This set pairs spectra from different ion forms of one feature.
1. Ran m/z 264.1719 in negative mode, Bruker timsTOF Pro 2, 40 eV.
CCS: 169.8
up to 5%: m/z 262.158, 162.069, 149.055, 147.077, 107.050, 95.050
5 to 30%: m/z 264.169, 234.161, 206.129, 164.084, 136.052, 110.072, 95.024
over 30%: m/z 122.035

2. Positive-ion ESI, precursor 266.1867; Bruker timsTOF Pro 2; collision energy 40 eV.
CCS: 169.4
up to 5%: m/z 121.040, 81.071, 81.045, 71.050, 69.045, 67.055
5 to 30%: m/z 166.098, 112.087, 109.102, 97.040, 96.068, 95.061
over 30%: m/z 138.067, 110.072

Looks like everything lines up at 265.1792 from 264.1719 as [M-H]-; 265.1794 from 266.1867 as [M+H]+ neutral.
- Which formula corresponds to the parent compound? C14H23N3O2
- Assign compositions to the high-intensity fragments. from the [M+H]+ precursor, 166.098 C8H12N3O+; 138.067 C6H8N3O+; 112.087 C5H10N3+; 110.072 C5H8N3+; 95.061 C5H7N2+
- Annotation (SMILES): Cc1nn(C)cc1NC(=O)C1CCCOC1C(C)C
